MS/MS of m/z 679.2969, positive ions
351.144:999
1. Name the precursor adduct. [2M+Na]+
2. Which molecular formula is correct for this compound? C17H20N4O3
3. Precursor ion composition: C34H40N8NaO6+
4. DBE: 10
5. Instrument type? Bruker timsTOF Pro 2
6. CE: 20 eV
7. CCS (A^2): 251.9
